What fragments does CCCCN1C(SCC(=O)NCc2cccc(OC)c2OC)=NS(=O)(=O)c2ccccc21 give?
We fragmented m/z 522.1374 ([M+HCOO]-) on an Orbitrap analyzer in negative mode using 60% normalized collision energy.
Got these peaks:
41.9980 / 0.14 (CNO-),
44.9976 / 1.00,
57.9750 / 0.14 (CNS-),
162.0247 / 0.04,
173.1071 / 0.02,
191.0814 / 0.32,
212.0738 / 0.02,
253.0640 / 0.84,
269.0406 / 0.02,
316.0389 / 0.05,
330.0541 / 0.07,
346.0855 / 0.28,
372.1006 / 0.05,
402.1482 / 0.06
